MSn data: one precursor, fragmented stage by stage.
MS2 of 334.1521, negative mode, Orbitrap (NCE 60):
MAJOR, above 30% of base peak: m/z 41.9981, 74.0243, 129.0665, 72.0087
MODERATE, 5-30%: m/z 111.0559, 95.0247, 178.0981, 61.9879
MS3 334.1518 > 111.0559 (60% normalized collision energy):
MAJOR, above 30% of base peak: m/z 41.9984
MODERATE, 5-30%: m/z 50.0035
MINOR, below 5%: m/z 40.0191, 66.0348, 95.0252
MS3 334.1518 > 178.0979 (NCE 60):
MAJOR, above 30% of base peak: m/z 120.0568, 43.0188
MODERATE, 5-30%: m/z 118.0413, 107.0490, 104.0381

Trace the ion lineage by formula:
C15H20N5O4- -(C10H13N3O3)-> C5H7N2O-
C15H20N5O4- -(C6H8N2O3)-> C9H12N3O-
Adduct: [M-H]-
Formula: C15H21N5O4
Smiles: c1(NC(=O)N2CCOC(C(N)=O)C2)ccc(N2CCOCC2)nc1
